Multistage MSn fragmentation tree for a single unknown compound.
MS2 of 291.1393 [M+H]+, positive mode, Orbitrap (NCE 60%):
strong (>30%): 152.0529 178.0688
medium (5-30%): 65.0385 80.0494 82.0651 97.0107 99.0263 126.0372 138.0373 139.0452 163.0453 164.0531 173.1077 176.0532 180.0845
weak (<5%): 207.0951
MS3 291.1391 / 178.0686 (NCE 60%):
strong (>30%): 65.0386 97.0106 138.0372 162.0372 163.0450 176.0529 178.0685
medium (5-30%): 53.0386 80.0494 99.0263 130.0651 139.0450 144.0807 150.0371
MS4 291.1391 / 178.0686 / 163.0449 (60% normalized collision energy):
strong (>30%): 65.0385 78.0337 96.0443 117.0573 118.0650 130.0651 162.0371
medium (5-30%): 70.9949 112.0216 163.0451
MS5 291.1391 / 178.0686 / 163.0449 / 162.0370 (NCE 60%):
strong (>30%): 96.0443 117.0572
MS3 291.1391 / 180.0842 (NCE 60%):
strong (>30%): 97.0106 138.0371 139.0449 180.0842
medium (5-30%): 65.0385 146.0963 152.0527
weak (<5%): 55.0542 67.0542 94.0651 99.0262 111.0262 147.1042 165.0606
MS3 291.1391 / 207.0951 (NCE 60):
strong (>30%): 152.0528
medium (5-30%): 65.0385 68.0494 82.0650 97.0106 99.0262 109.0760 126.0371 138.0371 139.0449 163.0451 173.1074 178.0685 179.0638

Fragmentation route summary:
C13H19N6S+, minus C3H7N5 gives C10H12NS+, minus CH3 gives C9H9NS+, minus H gives C9H8NS+
C13H19N6S+, minus C3H5N5 gives C10H14NS+
C13H19N6S+, minus C2H4N4 gives C11H15N2S+
So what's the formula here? C13H18N6S
Identify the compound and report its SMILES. Cn1nnnc1N1CCCC(c2nc3c(s2)CCC3)C1
